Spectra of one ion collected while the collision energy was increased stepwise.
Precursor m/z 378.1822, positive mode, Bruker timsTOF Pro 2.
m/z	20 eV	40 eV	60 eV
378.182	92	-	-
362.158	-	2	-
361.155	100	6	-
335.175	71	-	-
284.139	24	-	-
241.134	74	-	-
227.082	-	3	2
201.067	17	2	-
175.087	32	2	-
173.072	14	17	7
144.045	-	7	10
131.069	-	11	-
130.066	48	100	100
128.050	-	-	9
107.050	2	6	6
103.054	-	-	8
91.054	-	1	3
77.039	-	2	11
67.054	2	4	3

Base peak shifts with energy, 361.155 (C22H21N2O3+) first, then 130.066 (C9H8N+) at the top of the ramp.
Adduct: [M+H]+
Formula: C22H23N3O3
Smiles: NC(=O)c1cn(CC(=O)NC2CC(COc3ccccc3)C2)c2ccccc12
Name: 1-({[(1s,3s)-3-(phenoxymethyl)cyclobutyl]carbamoyl}methyl)-1H-indole-3-carboxamide
